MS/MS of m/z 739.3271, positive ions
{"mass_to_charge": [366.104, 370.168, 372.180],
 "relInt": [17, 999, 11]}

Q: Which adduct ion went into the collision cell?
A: [2M+H]+
Q: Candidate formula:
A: C19H20FN5O2
Q: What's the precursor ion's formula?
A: C38H41F2N10O4+
Q: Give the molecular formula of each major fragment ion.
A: 370.168 C19H21FN5O2+
Q: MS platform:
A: Bruker timsTOF Pro 2
Q: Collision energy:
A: 60 eV
Q: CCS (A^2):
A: 266.2
